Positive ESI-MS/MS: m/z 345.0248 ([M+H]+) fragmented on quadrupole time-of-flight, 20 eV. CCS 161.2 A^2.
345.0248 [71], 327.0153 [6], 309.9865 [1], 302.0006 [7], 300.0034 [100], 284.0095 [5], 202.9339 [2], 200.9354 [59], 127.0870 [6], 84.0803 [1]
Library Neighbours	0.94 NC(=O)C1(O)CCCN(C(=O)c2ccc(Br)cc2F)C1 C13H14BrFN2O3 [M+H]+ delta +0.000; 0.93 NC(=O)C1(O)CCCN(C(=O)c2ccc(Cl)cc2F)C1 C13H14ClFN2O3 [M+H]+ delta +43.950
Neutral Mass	344.0172
Formula	C13H14BrFN2O3
Rdbe	7
Smiles	NC(=O)C1(O)CCCN(C(=O)c2cc(F)ccc2Br)C1
